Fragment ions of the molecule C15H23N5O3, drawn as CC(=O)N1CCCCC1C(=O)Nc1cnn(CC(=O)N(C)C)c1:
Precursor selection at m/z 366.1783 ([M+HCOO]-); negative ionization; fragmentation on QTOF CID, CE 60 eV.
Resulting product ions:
# medium, 5-30%
81.0306,94.0182,152.0746,251.1533 [C12H19N4O2-]
# strong, >30%
108.0203 [C4H2N3O-]
Ion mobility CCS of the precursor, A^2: 190.0
